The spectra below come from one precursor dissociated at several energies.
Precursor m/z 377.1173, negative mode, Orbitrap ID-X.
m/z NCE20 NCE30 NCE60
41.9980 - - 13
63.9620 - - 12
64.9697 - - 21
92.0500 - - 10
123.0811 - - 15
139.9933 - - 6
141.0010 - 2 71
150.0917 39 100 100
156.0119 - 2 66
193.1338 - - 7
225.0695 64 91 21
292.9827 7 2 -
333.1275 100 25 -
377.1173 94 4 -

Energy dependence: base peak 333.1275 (C17H21N2O3S-) at low CE -> 150.0917 (C9H12NO-) at high CE.
So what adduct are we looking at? [M-H]-
Which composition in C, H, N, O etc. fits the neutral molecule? C18H22N2O5S
2D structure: C1(C(=O)N2CCN(S(=O)(=O)c3ccc(C(=O)O)cc3)CC2)=C(C)CCC1
